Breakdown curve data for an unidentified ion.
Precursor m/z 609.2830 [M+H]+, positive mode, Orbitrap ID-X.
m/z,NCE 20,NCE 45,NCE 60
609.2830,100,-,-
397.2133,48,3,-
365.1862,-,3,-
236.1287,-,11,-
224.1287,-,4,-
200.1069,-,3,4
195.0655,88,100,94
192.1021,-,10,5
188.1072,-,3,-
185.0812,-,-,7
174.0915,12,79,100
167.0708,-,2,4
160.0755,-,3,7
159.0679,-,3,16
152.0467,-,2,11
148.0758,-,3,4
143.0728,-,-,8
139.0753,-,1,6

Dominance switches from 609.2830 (C33H41N2O9+) to 174.0915 (C11H12NO+) across the collision energy range.
- Fragment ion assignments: 397.2133 C23H29N2O4+; 236.1287 C13H18NO3+; 195.0655 C10H11O4+; 174.0915 C11H12NO+; 159.0679 C10H9NO+; 152.0467 C8H8O3+
- Which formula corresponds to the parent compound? C33H40N2O9
- Identify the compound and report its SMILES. COC(=O)C1C2CC3c4[nH]c5cc(OC)ccc5c4CCN3CC2CC(OC(=O)c2cc(OC)c(OC)c(OC)c2)C1OC
- Identified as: reserpine
- Biological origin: Rauvolfia serpentina, Rauvolfia verticillata, Alstonia constricta and 11 more
